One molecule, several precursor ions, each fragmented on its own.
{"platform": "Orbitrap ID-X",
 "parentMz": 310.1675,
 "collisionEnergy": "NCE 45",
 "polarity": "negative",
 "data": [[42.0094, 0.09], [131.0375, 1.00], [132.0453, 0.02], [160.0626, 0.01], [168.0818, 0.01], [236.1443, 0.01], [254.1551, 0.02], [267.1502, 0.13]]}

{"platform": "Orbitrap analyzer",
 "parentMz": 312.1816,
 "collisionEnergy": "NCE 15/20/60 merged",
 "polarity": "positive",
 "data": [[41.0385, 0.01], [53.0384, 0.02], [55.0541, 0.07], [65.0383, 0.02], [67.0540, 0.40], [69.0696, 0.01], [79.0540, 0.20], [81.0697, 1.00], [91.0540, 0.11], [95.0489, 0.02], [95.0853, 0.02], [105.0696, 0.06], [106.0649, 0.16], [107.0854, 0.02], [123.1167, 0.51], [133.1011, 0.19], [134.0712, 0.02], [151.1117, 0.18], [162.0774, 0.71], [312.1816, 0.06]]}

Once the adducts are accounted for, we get 311.1748 from 310.1675 as [M-H]-; 311.1743 from 312.1816 as [M+H]+.
1. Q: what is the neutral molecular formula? C17H21N5O
2. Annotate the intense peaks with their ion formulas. from the [M+H]+ precursor, 162.0774 C7H8N5+; 123.1167 C9H15+; 81.0697 C6H9+; 79.0540 C6H7+; 67.0540 C5H7+
3. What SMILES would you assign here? O=C(Nc1ccccc1-c1nn[nH]n1)C1CCC(C2CC2)CC1
